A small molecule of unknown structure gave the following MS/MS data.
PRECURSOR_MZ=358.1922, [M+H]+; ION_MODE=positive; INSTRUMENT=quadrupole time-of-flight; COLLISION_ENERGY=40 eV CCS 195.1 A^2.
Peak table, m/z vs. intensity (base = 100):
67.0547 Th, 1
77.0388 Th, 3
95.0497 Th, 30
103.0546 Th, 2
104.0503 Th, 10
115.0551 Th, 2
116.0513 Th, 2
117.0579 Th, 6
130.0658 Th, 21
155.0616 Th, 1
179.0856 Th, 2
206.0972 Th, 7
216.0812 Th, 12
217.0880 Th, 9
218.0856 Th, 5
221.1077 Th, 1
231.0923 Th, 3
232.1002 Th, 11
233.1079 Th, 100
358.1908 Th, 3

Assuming [M+H]+, subtracting the adduct gives 358.1922 - 1.0073 = 357.1849 Da for the neutral.
Mass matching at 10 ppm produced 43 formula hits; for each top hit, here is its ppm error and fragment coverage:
C23H23N3O +2.3 ppm, 99%
C13H21F2N9O +3.4 ppm, 91%
C15H27N5O3S +4.1 ppm, 91%
In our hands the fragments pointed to C23H23N3O: +2.3 ppm, RDBE 14.
So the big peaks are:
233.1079 C16H13N2+, loss of C7H11NO
232.1002 C16H12N2+, loss of C7H12NO
216.0812 C16H10N+, loss of C7H14N2O
104.0503 C7H6N+, loss of C16H18N2O
95.0497 C6H7O+, loss of C17H17N3
Which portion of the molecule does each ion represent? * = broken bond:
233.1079 *Cc1cn(-c2ccccc2)nc1-c1ccccc1
232.1002 *Cc1cn(-c2ccccc2)nc1-c1ccccc1
95.0497 *C(=O)C1=CCCC1
Match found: C23H23N3O / CN(Cc1cn(-c2ccccc2)nc1-c1ccccc1)C(=O)C1=CCCC1
